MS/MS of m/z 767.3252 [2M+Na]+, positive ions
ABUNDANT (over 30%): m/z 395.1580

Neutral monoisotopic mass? 372.1685
What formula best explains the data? C20H24N2O5
Instrument: Bruker timsTOF Pro 2
Energy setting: 20 eV
CCS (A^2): 280.1
